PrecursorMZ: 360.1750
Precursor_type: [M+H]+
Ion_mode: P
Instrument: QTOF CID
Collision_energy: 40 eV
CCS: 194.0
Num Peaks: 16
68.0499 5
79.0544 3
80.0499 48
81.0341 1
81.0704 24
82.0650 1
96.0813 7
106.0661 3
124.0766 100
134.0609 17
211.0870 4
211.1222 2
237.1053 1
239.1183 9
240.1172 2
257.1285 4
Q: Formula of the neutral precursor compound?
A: C19H25N3O2S
Q: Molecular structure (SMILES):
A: Cc1c(NC(=O)C2CC3CCC2N3)cccc1C(=O)N1CCSCC1
